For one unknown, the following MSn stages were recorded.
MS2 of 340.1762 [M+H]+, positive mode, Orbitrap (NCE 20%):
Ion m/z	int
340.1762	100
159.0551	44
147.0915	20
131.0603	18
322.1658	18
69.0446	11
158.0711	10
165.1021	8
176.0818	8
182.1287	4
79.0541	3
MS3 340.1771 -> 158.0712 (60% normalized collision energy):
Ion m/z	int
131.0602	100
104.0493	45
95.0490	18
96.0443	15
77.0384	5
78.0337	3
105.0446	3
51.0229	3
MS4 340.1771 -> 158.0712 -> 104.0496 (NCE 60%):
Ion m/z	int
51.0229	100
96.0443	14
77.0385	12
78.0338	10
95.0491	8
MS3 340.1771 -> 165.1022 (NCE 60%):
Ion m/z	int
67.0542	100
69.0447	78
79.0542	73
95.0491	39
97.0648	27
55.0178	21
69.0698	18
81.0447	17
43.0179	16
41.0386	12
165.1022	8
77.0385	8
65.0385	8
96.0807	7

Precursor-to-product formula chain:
C18H22N5O2+ -(C9H14N2O2)-> C9H8N3+ -(C2H2N2)-> C7H6N+
C18H22N5O2+ -(C9H9N3O)-> C9H13N2O+
1. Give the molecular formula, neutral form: C18H21N5O2
2. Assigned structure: O=C(Cc1c[nH]c2cccnc12)NC1CC(Cn2cccn2)CC1O
